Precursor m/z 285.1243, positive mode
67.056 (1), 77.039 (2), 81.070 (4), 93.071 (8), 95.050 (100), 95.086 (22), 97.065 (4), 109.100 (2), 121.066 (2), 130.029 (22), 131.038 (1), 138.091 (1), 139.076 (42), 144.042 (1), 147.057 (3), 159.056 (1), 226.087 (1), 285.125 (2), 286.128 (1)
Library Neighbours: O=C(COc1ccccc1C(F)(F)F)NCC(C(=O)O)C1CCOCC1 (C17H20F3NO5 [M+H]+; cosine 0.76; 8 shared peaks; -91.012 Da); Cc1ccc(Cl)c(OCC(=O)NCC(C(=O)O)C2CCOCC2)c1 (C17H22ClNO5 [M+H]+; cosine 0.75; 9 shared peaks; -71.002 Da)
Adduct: [M+H-H2O]+
Formula: C16H18N2O4
Fragments: 139.076 C8H11O2+, 130.029 C8H4NO+, 95.050 C6H7O+
Diagnostic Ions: 77.039 = phenyl
Smiles: C1COCCC1C(CNC(=O)c1ccc(C#N)cc1)C(=O)O
Instrument: Bruker timsTOF Pro 2
Collision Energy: 20 eV
Ccs: 173.8
